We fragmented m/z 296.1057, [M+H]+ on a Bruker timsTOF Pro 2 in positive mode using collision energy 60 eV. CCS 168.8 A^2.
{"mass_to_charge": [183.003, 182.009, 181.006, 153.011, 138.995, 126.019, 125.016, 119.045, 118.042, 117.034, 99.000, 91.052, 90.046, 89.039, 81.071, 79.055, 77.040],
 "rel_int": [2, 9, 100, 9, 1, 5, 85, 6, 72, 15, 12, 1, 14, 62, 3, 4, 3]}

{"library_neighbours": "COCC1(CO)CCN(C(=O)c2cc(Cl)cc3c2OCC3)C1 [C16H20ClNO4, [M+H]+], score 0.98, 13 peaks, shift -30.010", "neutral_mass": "295.0975", "candidate_formulas": "C15H18ClNO3 (+3.1 ppm), C14H18NO4P (+3.7 ppm), C14H15F2N3S (+10.0 ppm); 36 CHNOPSFCl formulas within 10 ppm", "formula": "C15H18ClNO3", "precursor_ion": "C15H19ClNO3+", "diagnostic_ions": "125.016 = chlorobenzyl; 77.040 = phenyl", "smiles": "CC1(C)C(O)CCN1C(=O)c1cc(Cl)cc2c1OCC2"}
